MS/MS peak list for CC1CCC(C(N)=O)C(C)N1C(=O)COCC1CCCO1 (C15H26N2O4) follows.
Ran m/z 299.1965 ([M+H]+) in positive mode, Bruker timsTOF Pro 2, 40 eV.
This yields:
<MZ>67.0544 85.0648 95.0857 112.1120 114.0915 115.0757 122.0965 123.0803 124.1123 140.1073 169.1336 180.1022</MZ>
<int>35 100 22 17 29 23 24 16 15 54 55 50</int>
<assignment>"C5H7+" "C5H9O+" "C7H11+" "C7H14N+" "C6H12NO+" "C6H11O2+" "C8H12N+" "C8H11O+" "C8H14N+" "C8H14NO+" "C9H17N2O+" "C10H14NO2+"</assignment>
